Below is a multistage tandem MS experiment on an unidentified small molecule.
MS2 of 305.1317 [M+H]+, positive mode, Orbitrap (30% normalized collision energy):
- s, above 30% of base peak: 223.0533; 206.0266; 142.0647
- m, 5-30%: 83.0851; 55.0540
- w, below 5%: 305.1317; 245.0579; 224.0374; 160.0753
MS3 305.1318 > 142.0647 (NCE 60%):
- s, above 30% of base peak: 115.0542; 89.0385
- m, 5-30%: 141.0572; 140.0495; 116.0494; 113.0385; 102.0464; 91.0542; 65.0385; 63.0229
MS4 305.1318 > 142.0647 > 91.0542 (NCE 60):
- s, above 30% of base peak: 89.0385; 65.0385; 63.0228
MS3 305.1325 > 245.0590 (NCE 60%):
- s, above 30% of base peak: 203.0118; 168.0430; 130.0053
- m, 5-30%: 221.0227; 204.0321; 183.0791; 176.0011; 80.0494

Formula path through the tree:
C16H21N2O2S+ -(C6H13NO2S)-> C10H8N+ -(C3HN)-> C7H7+
Anyone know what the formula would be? C16H20N2O2S
Top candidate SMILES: Cc1ccc2cccc(S(=O)(=O)NC(C)C3CCC3)c2n1
